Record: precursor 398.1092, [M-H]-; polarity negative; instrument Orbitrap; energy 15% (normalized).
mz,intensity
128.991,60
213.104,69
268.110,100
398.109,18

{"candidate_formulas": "C18H20ClF2N3O3 (+0.9 ppm), C14H19ClFN9S (+2.0 ppm), C14H18F5N5OS (+3.1 ppm), C21H19ClFN3O2 (+3.7 ppm), C14H21N7O3S2 (+4.4 ppm); 73 CHNOPSFCl formulas within 5 ppm", "formula": "C21H19ClFN3O2", "smiles": "O=C(NCc1nn(C2CCCC2)c(=O)c2ccccc12)c1c(F)cccc1Cl"}
